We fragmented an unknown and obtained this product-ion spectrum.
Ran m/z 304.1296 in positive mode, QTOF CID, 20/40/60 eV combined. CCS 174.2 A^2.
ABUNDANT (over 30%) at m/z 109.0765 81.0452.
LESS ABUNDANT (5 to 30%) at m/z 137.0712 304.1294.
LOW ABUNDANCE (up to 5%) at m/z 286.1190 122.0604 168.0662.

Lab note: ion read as [M+H]+, so M = 304.1296 - 1.0073 = 303.1223 Da.
Against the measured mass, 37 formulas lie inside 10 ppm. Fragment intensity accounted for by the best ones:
C15H17N3O4 +1.4 ppm, 100%
C12H18FN3O5 -2.4 ppm, 100%
C10H18ClN7O2 +4.2 ppm, 100%
Parsimony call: C15H17N3O4 (+1.4 ppm, RDBE 9) beats C12H18FN3O5, which covers the fragments equally but needs more heteroatom kinds.
Product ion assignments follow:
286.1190 C15H16N3O3+, loss of water (H2O)
137.0712 C7H9N2O+, loss of C8H9NO3
109.0765 C6H9N2+, loss of C9H9NO4
81.0452 C4H5N2+, loss of C11H13NO4
Rough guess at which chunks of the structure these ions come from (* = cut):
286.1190 *C(=O)COc1cccc(NC(=O)Cc2ccn(CC)n2)c1
137.0712 *C(=O)Cc1ccn(CC)n1
109.0765 *Cc1ccn(CC)n1
This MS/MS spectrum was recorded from CCn1ccc(CC(=O)Nc2cccc(OCC(=O)O)c2)n1, which has the formula C15H17N3O4.
